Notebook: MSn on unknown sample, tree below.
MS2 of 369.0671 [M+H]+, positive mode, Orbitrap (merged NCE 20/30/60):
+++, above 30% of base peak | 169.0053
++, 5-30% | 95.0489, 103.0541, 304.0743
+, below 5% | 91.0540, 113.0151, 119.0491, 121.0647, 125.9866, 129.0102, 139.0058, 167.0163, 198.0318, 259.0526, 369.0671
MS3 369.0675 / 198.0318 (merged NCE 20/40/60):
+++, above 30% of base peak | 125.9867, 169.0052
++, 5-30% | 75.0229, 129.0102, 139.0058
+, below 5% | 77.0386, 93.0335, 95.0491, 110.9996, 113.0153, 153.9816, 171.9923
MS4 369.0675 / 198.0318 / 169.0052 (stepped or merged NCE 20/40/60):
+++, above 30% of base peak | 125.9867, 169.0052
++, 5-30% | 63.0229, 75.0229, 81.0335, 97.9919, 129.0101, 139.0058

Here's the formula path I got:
C16H18ClN2O4S+, minus C7H9NO2S gives C9H9ClNO2+, minus CH3N gives C8H6ClO2+
1. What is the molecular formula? C16H17ClN2O4S
2. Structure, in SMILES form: COc1ccc(Cl)cc1C(=O)NCCc1ccc(S(N)(=O)=O)cc1
